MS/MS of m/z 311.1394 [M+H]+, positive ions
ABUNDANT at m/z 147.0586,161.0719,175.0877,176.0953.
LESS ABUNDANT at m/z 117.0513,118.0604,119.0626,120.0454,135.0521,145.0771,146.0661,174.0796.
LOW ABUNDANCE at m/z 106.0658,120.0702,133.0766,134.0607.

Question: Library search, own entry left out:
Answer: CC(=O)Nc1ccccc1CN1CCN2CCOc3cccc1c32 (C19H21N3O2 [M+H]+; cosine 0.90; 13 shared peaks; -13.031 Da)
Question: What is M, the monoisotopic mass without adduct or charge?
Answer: 310.1317
Question: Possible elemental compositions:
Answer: C9H20FN6O3P (+0.9 ppm), C18H18N2O3 (+1.2 ppm), C15H25ClF2S (-4.0 ppm), C13H27ClN2S2 (+5.5 ppm); 40 CHNOPSFCl formulas within 10 ppm
Question: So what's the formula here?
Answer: C18H18N2O3
Question: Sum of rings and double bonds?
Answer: 11
Question: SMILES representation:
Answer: O=C(O)c1cccc(CN2CCN3CCOc4cccc2c43)c1
Question: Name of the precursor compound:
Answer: 3-({4-oxa-1,10-diazatricyclo[7.3.1.0,5,13]trideca-5,7,9(13)-trien-10-yl}methyl)benzoic acid
Question: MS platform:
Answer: Bruker timsTOF Pro 2
Question: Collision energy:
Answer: 60 eV
Question: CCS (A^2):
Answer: 172.6
